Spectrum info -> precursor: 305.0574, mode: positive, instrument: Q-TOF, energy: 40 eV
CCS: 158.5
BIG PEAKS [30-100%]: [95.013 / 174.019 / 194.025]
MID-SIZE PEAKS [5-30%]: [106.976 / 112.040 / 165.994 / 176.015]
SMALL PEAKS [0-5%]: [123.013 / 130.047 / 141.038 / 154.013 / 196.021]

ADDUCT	[M+H]+
FORMULA	C12H11F3N2O2S
NAME	N-{1-[4-(trifluoromethyl)-1,3-thiazol-2-yl]propyl}furan-2-carboxamide
SMILES	CCC(NC(=O)c1ccco1)c1nc(C(F)(F)F)cs1
